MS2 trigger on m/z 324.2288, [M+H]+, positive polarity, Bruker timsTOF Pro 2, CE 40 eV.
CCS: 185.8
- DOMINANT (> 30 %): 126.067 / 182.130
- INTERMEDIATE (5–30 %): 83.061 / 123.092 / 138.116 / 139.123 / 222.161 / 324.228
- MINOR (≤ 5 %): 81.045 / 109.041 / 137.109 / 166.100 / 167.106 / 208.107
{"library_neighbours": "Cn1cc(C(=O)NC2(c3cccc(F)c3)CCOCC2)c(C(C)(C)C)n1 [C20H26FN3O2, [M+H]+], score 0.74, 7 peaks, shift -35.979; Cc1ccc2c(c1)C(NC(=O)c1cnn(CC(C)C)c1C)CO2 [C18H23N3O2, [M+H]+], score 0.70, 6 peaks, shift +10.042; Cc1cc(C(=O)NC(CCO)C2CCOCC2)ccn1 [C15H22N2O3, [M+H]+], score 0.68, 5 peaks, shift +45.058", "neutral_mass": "323.2209", "candidate_formulas": "C14H30FN3O4 (-1.6 ppm), C17H29N3O3 (+2.0 ppm), C15H31F2N3S (+2.6 ppm), C11H30N7O2P (+5.1 ppm), C15H26FN7 (-5.7 ppm); 15 CHNOPSFCl formulas within 10 ppm", "formula": "C17H29N3O3", "fragments": "182.130 C9H16N3O+; 126.067 C5H8N3O+; 83.061 C4H7N2+", "rdbe": "5", "groups": "ester, amide, methoxy, pyrazole", "smiles": "c1(C(C)(C)C)cc(C(=O)NC(C)(C)C(C)(C)C(=O)OC)n(C)n1"}
